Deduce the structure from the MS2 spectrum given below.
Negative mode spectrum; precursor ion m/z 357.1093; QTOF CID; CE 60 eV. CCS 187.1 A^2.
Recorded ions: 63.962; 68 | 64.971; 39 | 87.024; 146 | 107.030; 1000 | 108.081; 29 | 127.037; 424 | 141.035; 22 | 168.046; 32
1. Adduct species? [M-H]-
2. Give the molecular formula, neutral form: C16H20F2N2O3S
3. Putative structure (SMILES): O=C(c1ccc(C(F)F)cc1)N1CC(S(=O)(=O)NC2CCCC2)C1
